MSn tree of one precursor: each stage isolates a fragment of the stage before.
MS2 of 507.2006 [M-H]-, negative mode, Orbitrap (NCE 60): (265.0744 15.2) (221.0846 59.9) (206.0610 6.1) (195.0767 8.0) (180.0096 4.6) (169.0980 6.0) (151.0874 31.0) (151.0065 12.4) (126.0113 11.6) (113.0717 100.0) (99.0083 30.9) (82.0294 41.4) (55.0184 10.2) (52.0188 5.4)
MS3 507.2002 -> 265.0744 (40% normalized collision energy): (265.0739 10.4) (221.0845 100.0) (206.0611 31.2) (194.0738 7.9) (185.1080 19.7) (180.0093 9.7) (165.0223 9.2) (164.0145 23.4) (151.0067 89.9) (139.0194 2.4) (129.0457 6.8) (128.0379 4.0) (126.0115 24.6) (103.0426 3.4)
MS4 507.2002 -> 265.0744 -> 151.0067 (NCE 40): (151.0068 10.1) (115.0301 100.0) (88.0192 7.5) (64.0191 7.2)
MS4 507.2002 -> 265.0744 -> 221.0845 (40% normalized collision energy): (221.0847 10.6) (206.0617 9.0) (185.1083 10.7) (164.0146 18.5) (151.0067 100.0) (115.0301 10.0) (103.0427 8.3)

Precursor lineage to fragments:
C24H32ClN4O6- -(C11H18N2O4)-> C13H14ClN2O2- -(C6H10O2)-> C7H4ClN2-
C24H32ClN4O6- -(C11H18N2O4)-> C13H14ClN2O2- -(CO2)-> C12H14ClN2-
formula: C24H33ClN4O6
class: Amino acids, peptides, and analogues
smiles: C1(=O)CC(NC(=O)C2CCCN2C(=O)C(NC(=O)c2ccc(N)c(Cl)c2)C(C)(C)C)C(OCC)O1
name: Belnacasan
